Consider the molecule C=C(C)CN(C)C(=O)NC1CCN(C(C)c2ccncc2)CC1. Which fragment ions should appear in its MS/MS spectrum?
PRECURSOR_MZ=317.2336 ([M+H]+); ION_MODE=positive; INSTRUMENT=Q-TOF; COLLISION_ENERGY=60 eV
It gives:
low abundance: 82.0657 [C5H8N+],94.0653 [C6H8N+],112.0764 [C6H10NO+],133.0765 [C8H9N2+],153.1031 [C8H13N2O+]
less abundant: 77.0393 [C6H5+],78.0345 [C5H4N+],79.0551 [C6H7+],80.0502 [C5H6N+],84.0815 [C5H10N+]
abundant: 106.0655 [C7H8N+]
